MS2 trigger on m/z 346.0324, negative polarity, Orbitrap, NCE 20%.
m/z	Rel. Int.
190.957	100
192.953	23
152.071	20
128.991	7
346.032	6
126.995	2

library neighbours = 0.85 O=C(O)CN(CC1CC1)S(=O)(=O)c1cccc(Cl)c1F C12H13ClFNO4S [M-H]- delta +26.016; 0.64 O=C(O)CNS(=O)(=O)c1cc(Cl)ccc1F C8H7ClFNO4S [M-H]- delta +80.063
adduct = [M-H]-
formula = C14H15ClFNO4S
precursor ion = C14H14ClFNO4S-
rdbe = 7
groups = carboxylic acid, sulfonamide, benzene ring, pyrrolidine, aryl fluoride, aryl chloride
smiles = O=C(O)C1C2CCCC2CN1S(=O)(=O)c1cccc(Cl)c1F
